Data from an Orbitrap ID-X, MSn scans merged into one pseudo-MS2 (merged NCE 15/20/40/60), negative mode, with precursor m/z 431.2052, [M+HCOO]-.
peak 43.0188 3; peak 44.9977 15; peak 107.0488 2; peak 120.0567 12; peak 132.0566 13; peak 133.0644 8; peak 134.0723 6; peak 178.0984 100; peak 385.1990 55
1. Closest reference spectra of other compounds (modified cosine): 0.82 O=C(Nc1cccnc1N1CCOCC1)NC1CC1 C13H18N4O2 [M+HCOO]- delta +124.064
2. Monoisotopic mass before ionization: 386.2066
3. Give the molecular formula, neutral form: C19H26N6O3
4. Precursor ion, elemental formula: C20H27N6O5-
5. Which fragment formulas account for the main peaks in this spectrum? 385.1990 C19H25N6O3-; 178.0984 C9H12N3O-; 132.0566 C7H6N3-
6. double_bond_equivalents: 10
7. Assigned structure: Cn1cc(C2OCCCC2NC(=O)Nc2ccc(N3CCOCC3)nc2)cn1
